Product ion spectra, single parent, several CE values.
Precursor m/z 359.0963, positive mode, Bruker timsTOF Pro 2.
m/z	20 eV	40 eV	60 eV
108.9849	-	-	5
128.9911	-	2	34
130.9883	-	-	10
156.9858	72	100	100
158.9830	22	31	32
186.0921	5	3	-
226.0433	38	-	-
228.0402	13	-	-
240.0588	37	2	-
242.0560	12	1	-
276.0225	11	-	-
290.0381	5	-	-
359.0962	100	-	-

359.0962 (C19H17ClFN2O2+) rules the low-energy spectrum, and 156.9858 (C7H3ClFO+) rules the high-energy one.
Q: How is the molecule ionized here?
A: [M+H]+
Q: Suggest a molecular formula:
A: C19H16ClFN2O2
Q: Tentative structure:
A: O=C(c1ccc(Cl)cc1F)N1CCCCC1c1nc2ccccc2o1
